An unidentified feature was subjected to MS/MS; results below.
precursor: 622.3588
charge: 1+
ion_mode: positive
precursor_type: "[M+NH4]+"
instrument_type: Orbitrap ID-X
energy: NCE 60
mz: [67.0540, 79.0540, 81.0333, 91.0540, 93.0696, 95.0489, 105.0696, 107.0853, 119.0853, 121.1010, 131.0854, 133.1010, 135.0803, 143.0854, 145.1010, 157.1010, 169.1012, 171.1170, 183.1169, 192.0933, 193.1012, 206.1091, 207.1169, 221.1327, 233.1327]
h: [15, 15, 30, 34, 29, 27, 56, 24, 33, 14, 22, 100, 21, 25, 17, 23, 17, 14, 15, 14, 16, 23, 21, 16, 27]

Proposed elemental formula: C33H48O10
Compound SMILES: C=C1C(OC(C)=O)CCC2(C)C(OC(C)=O)C(OC(C)=O)C3=C(C)CC(OC(=O)C(C)CC)C(C(OC(C)=O)C12)C3(C)C
Isolated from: Taxus wallichiana
